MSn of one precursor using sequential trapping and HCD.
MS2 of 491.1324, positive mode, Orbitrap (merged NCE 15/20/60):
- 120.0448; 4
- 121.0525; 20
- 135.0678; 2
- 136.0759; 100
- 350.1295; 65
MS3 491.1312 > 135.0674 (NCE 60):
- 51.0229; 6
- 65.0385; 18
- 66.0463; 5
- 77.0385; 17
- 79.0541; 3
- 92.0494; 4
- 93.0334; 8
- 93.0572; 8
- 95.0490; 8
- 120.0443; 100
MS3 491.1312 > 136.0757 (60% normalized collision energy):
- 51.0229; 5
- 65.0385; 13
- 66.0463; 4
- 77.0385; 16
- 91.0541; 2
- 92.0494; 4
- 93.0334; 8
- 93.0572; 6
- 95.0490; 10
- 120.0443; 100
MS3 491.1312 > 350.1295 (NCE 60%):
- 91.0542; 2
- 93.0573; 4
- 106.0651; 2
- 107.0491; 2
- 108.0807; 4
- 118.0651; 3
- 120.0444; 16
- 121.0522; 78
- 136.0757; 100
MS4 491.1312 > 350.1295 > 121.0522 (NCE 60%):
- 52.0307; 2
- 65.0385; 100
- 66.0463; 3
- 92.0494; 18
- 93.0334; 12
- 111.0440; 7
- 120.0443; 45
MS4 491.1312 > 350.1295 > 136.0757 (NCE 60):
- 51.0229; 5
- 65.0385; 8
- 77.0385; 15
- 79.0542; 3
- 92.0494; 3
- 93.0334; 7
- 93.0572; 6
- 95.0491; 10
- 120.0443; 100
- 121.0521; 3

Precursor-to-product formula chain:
C23H27N2O6S2+ -(C15H18NO5S2)-> C8H9NO+
C23H27N2O6S2+ -(C15H17NO5S2)-> C8H10NO+
C23H27N2O6S2+ -(C6H5O2S)-> C17H22N2O4S+ -(C10H15NO3S)-> C7H7NO+
C23H27N2O6S2+ -(C6H5O2S)-> C17H22N2O4S+ -(C9H12NO3S)-> C8H10NO+
adduct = [M+H]+
formula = C23H26N2O6S2
smiles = COc1ccccc1N(CC(O)CN(c1ccccc1)S(C)(=O)=O)S(=O)(=O)c1ccccc1
